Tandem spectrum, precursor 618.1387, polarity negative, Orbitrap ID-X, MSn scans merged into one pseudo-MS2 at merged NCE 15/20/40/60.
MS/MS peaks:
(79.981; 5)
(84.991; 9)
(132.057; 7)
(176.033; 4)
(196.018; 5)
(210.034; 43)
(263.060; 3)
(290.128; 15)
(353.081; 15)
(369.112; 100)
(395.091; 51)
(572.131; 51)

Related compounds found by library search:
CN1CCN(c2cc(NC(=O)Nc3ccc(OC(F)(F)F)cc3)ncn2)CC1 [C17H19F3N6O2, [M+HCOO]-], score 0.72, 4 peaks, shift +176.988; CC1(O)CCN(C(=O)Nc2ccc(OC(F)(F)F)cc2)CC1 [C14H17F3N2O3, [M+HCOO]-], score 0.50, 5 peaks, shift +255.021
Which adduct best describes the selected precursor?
[M+HCOO]-
Monoisotopic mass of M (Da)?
573.1406
Write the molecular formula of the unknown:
C25H22F3N7O4S
Write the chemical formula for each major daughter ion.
572.131 C25H21F3N7O4S-; 132.057 C7H6N3-; 84.991 CF3O-
Q: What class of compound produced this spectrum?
Organic nitrogen compounds > Organonitrogen compounds > Amines
Annotated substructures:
aniline nitrogen; sulfonamide; urea; benzene ring; pyrimidine; trifluoromethyl
Identify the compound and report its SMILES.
CN(c1ccc(NC(=O)Nc2ccc(OC(F)(F)F)cc2)cc1)c1ccnc(Nc2cccc(S(N)(=O)=O)c2)n1
